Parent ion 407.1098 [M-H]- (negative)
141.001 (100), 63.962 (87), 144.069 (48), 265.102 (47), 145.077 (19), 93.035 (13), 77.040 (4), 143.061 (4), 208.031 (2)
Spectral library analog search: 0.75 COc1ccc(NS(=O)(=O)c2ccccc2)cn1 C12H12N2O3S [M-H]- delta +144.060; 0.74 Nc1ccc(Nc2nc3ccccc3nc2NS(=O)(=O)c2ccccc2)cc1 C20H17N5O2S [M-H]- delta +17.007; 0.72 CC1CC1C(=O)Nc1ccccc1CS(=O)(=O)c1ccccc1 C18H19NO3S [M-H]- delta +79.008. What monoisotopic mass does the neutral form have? 408.1177. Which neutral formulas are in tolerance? C19H24N2O4S2 (-1.6 ppm), C23H16N6S (+3.3 ppm), C12H21F5N6S2 (-4.5 ppm), C21H18FN4O2P (+4.7 ppm), C12H22ClN8O4P (-4.8 ppm); 100 CHNOPSFCl formulas within 5 ppm. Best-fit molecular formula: C19H24N2O4S2. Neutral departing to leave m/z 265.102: C6H6O2S. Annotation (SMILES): CC(C)CS(=O)(=O)Nc1ccc2c(c1)CCCN2S(=O)(=O)c1ccccc1. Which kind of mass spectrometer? Orbitrap ID-X, MSn scans merged into one pseudo-MS2. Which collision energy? merged NCE 15/20/40/60.
